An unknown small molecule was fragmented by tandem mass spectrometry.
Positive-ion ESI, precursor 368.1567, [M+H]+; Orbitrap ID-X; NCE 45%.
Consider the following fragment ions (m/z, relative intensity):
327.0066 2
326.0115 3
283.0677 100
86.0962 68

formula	C21H19F2N3O
smiles	C1CCN(C(=O)c2cnc3ccc(F)cc3c2Nc2cccc(F)c2)CC1
